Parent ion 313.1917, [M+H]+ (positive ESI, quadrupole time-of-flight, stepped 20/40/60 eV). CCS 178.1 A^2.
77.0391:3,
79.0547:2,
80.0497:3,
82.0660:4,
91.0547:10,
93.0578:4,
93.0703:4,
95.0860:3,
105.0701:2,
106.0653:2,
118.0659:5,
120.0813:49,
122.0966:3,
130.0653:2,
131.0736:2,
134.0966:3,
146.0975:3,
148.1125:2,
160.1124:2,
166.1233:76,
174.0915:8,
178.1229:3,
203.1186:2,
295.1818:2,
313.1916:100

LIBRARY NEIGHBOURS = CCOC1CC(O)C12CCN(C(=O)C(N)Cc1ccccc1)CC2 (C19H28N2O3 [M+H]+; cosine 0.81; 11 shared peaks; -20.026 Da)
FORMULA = C19H24N2O2
SMILES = c1cc(N2CCC(N3CC4C5CCC(O5)C4C3)C2=O)ccc1C
